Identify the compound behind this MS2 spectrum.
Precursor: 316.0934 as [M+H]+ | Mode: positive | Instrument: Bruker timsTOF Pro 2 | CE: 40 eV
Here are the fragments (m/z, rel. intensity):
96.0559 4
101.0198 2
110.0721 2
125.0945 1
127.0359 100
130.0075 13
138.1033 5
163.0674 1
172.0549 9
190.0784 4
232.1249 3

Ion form [M+H]+; neutral M computed as 316.0934 - 1.0073 = 315.0861.
Taking C13H15F2N3O2S from the 51 candidates at 10 ppm (+2.6 ppm error, RDBE 7).
Here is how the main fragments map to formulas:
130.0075 C3H4N3OS+, loss of C10H12F2O
127.0359 C7H5F2+, loss of C6H11N3O2S
Identity: 1-(2,4-difluorophenyl)-N-[3-(propan-2-yl)-1H-pyrazol-5-yl]methanesulfonamide, C13H15F2N3O2S, structure CC(C)c1cc(NS(=O)(=O)Cc2ccc(F)cc2F)[nH]n1.
